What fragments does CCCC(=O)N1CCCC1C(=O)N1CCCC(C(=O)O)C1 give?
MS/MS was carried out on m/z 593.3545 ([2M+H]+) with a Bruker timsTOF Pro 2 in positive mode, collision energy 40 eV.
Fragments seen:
70.065 <127> / 140.108 <843> / 168.103 <1000>
Collision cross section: 228.0
